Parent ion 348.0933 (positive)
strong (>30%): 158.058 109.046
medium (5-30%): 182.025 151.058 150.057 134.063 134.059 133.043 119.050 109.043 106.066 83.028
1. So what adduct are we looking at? [M+Na]+
2. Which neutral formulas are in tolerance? C15H14F3N3O2 (+0.8 ppm), C11H16N7O3P (-3.5 ppm), C7H15F4N5O5 (+9.7 ppm); 61 CHNOPSFCl formulas within 10 ppm
3. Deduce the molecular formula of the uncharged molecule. C15H14F3N3O2
4. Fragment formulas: 158.058 C8H9NNaO+; 150.057 C8H8NO2+; 106.066 C7H8N+
5. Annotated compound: N-[(4,6-dimethyl-2-oxo-1,2-dihydropyridin-3-yl)methyl]-5-(trifluoromethyl)pyridine-2-carboxamide
6. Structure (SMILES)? Cc1cc(C)c(CNC(=O)c2ccc(C(F)(F)F)cn2)c(=O)[nH]1
7. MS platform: Bruker timsTOF Pro 2
8. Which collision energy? 40 eV
9. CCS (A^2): 181.8
